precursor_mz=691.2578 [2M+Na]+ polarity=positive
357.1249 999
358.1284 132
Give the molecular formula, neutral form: C17H22N2O3S
Instrument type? Bruker timsTOF Pro 2
Which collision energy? 20 eV
Collision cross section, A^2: 278.7
